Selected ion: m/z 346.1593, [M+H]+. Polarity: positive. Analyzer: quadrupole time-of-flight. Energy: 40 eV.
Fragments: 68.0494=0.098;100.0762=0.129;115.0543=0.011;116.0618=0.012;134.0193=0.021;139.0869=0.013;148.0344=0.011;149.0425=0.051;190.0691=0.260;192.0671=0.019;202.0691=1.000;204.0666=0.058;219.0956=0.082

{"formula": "C18H23N3O2S", "smiles": "COC1CNC(C(=O)NCCc2nc(-c3ccccc3)c(C)s2)C1"}
